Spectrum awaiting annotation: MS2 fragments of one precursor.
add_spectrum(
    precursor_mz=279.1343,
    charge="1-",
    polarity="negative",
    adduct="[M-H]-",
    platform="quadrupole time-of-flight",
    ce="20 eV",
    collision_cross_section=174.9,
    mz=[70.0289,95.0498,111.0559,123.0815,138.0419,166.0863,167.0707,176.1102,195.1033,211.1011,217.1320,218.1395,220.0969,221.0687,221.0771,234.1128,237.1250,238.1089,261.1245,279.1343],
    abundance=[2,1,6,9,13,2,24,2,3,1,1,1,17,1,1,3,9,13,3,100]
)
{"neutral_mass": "280.1423", "precursor_ion": "C14H19N2O4-", "formula": "C14H20N2O4", "groups": "carboxylic acid, amide", "smiles": "Cc1noc(C)c1NC(=O)CC1CCC(C(=O)O)CC1"}
